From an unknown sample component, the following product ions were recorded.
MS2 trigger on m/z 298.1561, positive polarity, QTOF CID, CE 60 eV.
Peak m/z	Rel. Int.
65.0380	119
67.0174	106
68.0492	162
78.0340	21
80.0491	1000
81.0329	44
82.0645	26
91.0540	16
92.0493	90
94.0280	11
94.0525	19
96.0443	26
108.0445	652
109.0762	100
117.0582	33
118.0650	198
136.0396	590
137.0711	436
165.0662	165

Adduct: [M+H]+
Fragments: 137.0711 C7H9N2O+; 136.0396 C7H6NO2+; 108.0445 C6H6NO+
Formula: C17H19N3O2
Rdbe: 10
Groups: amide; benzene ring
Smiles: Cc1nn(C)c(=O)c(C(=O)N2CC(C)c3ccccc32)c1C
